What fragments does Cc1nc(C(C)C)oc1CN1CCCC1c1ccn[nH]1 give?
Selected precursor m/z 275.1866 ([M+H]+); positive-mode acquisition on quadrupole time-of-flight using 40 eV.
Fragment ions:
ABUNDANT, above 30% of base peak: [138.092]
LESS ABUNDANT, 5-30%: [96.081, 108.081, 110.060, 110.097, 121.076]
LOW ABUNDANCE, below 5%: [93.070, 94.066, 95.073, 96.045, 123.068]
